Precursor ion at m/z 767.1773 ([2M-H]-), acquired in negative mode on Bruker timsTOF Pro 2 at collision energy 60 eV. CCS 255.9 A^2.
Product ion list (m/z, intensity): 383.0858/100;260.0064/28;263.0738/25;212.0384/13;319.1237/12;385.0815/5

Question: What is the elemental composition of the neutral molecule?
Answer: C15H20N4O4S2
Question: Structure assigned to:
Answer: N1-cyclopropyl-N4-[3-(propan-2-yl)-1H-pyrazol-5-yl]benzene-1,4-disulfonamide
Question: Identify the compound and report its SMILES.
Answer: CC(C)c1cc(NS(=O)(=O)c2ccc(S(=O)(=O)NC3CC3)cc2)[nH]n1
